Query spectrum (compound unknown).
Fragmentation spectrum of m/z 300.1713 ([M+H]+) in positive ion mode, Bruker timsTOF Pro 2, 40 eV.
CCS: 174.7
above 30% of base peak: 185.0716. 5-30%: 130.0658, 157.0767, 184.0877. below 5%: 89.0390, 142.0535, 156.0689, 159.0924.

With [M+H]+ as the ion type, we get M = 300.1713 - 1.0073 = 299.1640.
Exam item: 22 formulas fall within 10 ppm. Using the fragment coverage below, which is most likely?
C8H23FN7O2P +1.8 ppm, 94%
C17H21N3O2 +2.2 ppm, 100%
C9H25N5O4S +4.3 ppm, 87%
C10H18FN9O +7.3 ppm, 87%
Taking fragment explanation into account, C17H21N3O2 ranks highest (+2.2 ppm; RDBE 9).
Candidate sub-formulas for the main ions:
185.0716 C11H9N2O+, loss of C6H13NO
184.0877 C11H10N3+, loss of C6H12O2
159.0924 C10H11N2+, loss of C7H11NO2
157.0767 C10H9N2+, loss of C7H13NO2
156.0689 C10H8N2+, loss of C7H14NO2
130.0658 C9H8N+, loss of C8H14N2O2
Here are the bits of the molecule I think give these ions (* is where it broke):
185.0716 *C(=O)c1ccc(-n2cccn2)c(C)c1
159.0924 *c1ccc(-n2cccn2)c(C)c1
157.0767 *c1ccc(-n2cccn2)c(C)c1
156.0689 *c1ccc(-n2cccn2)c(C)c1
Identification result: N-(4,4-dimethyloxolan-3-yl)-3-methyl-4-(1H-pyrazol-1-yl)benzamide (C17H21N3O2) with SMILES Cc1cc(C(=O)NC2COCC2(C)C)ccc1-n1cccn1.
